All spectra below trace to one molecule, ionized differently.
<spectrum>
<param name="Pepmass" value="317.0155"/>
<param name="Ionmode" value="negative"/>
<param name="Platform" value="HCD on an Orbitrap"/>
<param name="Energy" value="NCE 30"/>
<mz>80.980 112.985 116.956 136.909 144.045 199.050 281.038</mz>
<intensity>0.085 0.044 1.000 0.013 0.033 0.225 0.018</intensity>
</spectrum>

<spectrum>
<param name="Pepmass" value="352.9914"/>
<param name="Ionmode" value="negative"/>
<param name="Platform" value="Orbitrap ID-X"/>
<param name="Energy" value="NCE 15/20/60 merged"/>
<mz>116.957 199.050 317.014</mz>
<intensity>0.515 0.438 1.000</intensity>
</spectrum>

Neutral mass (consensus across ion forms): 318.0228 from 317.0155 as [M-H]-, 318.0220 from 352.9914 as [M+Cl]-
What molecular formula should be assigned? C15H11ClN2O2S. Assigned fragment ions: from the [M-H]- precursor, 80.980 C4HS-. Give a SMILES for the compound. O=C(NCc1ccnc(-c2ccco2)c1)c1ccc(Cl)s1.
